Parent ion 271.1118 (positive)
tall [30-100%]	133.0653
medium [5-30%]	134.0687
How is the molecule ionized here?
[M+H]+
Neutral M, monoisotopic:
270.1038
What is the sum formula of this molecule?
C12H18N2O3S
Peak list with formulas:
133.0653 C9H9O+
Calc. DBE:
5
Which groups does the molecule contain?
amide; sulfonamide; benzene ring
Library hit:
4-ethyl-N-(2-methanesulfonamidoethyl)benzamide
Give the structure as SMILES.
CCc1ccc(C(=O)NCCNS(C)(=O)=O)cc1
MS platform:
Bruker timsTOF Pro 2
CE:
20 eV
Collision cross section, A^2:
162.4
